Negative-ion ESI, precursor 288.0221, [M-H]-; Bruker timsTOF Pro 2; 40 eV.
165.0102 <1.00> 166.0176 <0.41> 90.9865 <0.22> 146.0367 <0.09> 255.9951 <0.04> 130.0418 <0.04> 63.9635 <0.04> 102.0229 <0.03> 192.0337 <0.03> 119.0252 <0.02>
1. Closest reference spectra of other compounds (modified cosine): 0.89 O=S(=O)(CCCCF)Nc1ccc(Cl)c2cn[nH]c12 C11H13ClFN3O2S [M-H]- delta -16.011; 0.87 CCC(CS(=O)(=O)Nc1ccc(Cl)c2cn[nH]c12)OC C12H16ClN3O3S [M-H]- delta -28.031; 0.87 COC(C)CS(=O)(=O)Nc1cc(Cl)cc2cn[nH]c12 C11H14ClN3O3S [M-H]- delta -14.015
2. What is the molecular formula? C10H12ClN3O3S
3. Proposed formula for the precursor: C10H11ClN3O3S-
4. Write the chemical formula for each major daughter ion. 255.9951 C9H7ClN3O2S-, 166.0176 C7H5ClN3-, 130.0418 C7H4N3-, 90.9865 C2H3O2S-, 63.9635 O2S-
5. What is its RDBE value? 6
6. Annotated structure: COCCS(=O)(=O)Nc1ccc(Cl)c2cn[nH]c12
